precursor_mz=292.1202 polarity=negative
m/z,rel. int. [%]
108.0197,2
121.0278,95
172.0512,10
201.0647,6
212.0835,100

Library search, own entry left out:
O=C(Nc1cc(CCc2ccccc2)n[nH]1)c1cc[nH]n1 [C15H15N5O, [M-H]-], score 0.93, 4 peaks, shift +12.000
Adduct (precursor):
[M-H]-
What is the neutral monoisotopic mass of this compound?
293.1277
Candidate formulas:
C16H15N5O (-0.6 ppm), C14H20N3O2P (-6.3 ppm), C16H20FNOS (+8.6 ppm); 23 CHNOPSFCl formulas within 10 ppm
Candidate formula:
C16H15N5O
Enter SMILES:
O=C(Nc1cc(CCc2ccccc2)n[nH]1)c1cnccn1
Structure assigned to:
N-[3-(2-phenylethyl)-1H-pyrazol-5-yl]pyrazine-2-carboxamide
MS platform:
Bruker timsTOF Pro 2
Which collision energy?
40 eV
CCS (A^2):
178.0
